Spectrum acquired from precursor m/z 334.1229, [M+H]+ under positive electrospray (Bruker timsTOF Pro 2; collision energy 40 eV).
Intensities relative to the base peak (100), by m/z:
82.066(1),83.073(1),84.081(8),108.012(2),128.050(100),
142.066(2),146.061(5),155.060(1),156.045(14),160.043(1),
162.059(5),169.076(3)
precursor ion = C16H20N3O3S+
formula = C16H19N3O3S
groups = amide, sulfonamide, benzene ring, pyridine, pyrrolidine
smiles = c12ccccc1cnc(C(=O)NCC1CCN(S(C)(=O)=O)C1)c2
